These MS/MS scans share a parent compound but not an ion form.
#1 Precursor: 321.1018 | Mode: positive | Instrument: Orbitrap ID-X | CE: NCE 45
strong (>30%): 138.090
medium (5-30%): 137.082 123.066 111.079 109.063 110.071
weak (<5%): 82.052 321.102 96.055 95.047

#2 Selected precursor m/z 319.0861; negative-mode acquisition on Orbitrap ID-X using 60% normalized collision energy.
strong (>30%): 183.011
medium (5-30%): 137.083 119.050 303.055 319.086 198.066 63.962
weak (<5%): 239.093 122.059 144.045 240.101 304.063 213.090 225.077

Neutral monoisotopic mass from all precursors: 320.0945 from 321.1018 as [M+H]+; 320.0934 from 319.0861 as [M-H]-.
Suggest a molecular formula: C14H16N4O3S
Fragmentation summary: from the [M+H]+ precursor, 138.090 C6H10N4+; 137.082 C6H9N4+; 123.066 C5H7N4+; 110.071 C5H8N3+; 109.063 C5H7N3+
Any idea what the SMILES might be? CN(C)c1ncc(NS(=O)(=O)c2ccc3c(c2)CCO3)cn1
Name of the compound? N-[2-(dimethylamino)pyrimidin-5-yl]-2,3-dihydro-1-benzofuran-5-sulfonamide
